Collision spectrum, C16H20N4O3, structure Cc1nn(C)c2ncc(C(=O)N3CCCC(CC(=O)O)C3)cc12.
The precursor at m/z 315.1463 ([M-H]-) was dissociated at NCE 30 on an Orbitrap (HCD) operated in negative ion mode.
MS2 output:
weak: 150.093
medium: 269.140 [C15H17N4O-] 124.076 [C7H10NO-] 120.056
strong: 315.146 [C16H19N4O3-] 271.156 [C15H19N4O-] 191.130 [C10H15N4-] 146.072 [C8H8N3-]
